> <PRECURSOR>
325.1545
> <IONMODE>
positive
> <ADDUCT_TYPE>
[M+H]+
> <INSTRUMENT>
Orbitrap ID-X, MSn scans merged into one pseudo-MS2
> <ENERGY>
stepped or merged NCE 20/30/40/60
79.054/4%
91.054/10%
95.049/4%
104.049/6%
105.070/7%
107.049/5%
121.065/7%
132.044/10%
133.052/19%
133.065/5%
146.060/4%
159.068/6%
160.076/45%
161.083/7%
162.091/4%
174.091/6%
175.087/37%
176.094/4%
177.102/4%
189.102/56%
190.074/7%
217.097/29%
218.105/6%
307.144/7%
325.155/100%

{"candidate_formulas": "C19H20N2O3 (-0.5 ppm), C15H24F3O2P (+1.9 ppm), C13H21N6O2P (+2.7 ppm), C14H23F3N2OS (-3.4 ppm), C13H26Cl2N4O (-3.5 ppm); 21 CHNOPSFCl formulas within 5 ppm", "formula": "C19H20N2O3", "fragments": "217.097 C12H13N2O2+, 189.102 C11H13N2O+, 175.087 C10H11N2O+, 160.076 C10H10NO+, 133.052 C8H7NO+", "rdbe": "11", "groups": "amide, benzene ring", "smiles": "Cc1ccc(OCC(=O)NN=C2CCOc3c(C)cccc32)cc1"}
